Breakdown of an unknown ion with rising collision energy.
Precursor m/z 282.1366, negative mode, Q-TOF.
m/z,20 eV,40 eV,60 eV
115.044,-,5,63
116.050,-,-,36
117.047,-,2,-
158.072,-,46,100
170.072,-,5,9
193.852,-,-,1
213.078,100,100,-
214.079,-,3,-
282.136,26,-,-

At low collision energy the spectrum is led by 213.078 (C11H9N4O-); at high energy, 158.072 (C9H8N3-) takes over.
Adduct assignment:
[M-H]-
For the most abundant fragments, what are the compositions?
213.078 C11H9N4O-, 158.072 C9H8N3-
Based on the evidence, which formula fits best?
C15H17N5O
Structure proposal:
CC(C)(C#N)C(=O)NCCc1nc(-c2ccccc2)n[nH]1
